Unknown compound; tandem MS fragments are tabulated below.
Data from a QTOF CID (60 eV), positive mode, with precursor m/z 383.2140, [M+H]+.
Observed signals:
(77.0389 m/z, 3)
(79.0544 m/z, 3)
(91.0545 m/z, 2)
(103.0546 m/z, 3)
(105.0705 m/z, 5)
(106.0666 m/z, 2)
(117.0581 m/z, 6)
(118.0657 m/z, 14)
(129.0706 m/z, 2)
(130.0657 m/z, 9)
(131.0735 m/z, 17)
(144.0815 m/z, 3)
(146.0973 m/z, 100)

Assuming [M+H]+, what neutral mass results? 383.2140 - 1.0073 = 382.2067 Da.
Mass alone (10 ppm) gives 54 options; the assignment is C23H27FN2O2, error +2.8 ppm, RDBE 11.
Candidate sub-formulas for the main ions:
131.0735 C9H9N+, loss of C14H19FNO2
130.0657 C9H8N+, loss of C14H20FNO2
118.0657 C8H8N+, loss of C15H20FNO2
79.0544 C6H7+, loss of C17H21FN2O2
Rough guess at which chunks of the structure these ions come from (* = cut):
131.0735 *C(*)N1CCc2ccccc21
130.0657 *C(*)N1CCc2ccccc21
118.0657 *N1CCc2ccccc21
Compound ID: 2-(2,3-dihydro-1H-indol-1-yl)-N-{[4-(4-fluorophenyl)oxan-4-yl]methyl}propanamide; molecular formula C23H27FN2O2; SMILES CC(C(=O)NCC1(c2ccc(F)cc2)CCOCC1)N1CCc2ccccc21
